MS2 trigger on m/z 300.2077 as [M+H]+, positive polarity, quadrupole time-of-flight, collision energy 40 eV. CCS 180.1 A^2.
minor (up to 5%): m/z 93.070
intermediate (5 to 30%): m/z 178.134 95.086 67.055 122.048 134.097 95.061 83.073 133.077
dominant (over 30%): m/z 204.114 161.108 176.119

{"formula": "C18H25N3O", "smiles": "n1cc(N2CCCCC2)ccc1NC(=O)C(C1CC1)C1CC1"}
